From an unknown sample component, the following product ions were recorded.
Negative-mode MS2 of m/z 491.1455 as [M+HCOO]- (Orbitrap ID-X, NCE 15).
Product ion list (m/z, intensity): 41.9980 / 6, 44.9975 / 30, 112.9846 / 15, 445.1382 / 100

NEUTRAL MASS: 446.1469
PRECURSOR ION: C21H24ClN6O6-
FRAGMENTS: 445.1382 C20H22ClN6O4-, 41.9980 CNO-
NEUTRAL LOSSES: CH2O2 (formic acid from the adduct) to 445.1382
DIAGNOSTIC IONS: 41.9980 = cyanate
FORMULA: C20H23ClN6O4
RDBE: 12
GROUPS: amide, tertiary amine, benzene ring, morpholine, imidazole, pyrimidine, aryl chloride
SMILES: O=c1c2c(nc(CN3CCOCC3)n2CC(N)=O)n(C)c(=O)n1Cc1ccc(Cl)cc1
